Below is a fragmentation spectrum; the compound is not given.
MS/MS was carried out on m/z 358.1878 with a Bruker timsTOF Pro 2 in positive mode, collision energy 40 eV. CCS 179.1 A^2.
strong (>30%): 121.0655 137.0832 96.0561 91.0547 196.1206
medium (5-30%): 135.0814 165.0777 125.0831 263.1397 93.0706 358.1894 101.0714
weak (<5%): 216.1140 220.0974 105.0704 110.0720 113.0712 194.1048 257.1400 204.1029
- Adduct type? [M+H]+
- MS2 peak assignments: 196.1206 C8H14N5O+; 137.0832 C6H9N4+; 121.0655 C8H9O+; 96.0561 C4H6N3+; 91.0547 C7H7+
- Deduce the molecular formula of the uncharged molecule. C18H23N5O3
- Sum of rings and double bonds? 10
- Functional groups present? amide; methoxy; benzene ring
- Can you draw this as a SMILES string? CNC(=O)C1Cn2c(C)nnc2CN1C(=O)CCc1ccccc1OC
